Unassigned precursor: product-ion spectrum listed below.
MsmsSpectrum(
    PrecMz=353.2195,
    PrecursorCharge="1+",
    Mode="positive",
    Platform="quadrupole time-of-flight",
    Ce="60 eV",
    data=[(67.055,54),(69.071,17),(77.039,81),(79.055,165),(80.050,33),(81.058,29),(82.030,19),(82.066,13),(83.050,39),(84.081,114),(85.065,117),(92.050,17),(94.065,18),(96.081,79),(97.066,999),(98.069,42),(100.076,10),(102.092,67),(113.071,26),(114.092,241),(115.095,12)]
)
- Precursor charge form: [M+H]+
- What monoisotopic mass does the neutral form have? 352.2111
- Which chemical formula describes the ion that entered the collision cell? C17H29N4O4+
- Fragment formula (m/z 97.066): C6H9O+
- Best-fit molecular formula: C17H28N4O4
- IHD? 6
- Which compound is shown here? 1-[(oxan-4-yl)[3-(propan-2-yl)-1,2,4-oxadiazol-5-yl]methyl]-3-[(oxolan-2-yl)methyl]urea
- Structure, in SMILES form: CC(C)c1noc(C(NC(=O)NCC2CCCO2)C2CCOCC2)n1
